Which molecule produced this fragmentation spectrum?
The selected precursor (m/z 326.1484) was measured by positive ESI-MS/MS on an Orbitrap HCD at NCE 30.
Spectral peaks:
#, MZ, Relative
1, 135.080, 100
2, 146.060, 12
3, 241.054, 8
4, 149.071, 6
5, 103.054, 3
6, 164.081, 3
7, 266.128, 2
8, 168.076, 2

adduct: [M+H]+
formula: C18H19N3O3
groups: methoxy; benzene ring; pyridine
smiles: COC(C)(c1ccccc1)c1nc(-c2ccc(C)n(C)c2=O)no1
